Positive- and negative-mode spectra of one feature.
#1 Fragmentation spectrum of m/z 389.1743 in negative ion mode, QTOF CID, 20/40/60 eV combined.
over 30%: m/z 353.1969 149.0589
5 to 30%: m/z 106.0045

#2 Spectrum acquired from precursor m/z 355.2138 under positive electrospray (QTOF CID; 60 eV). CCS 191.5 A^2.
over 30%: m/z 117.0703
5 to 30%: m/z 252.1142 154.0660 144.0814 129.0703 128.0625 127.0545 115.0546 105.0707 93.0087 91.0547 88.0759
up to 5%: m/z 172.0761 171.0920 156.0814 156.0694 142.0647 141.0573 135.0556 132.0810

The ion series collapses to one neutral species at 354.2049 from 389.1743 as [M+Cl]-, 354.2065 from 355.2138 as [M+H]+.
Formula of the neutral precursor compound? C20H26N4O2
For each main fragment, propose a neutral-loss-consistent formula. from the [M+Cl]- precursor, 353.1969 C20H25N4O2-; 106.0045 C4N3O-
Output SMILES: Cc1ccc(C(CNc2oc(C(C)C)nc2C#N)N2CCOCC2)cc1
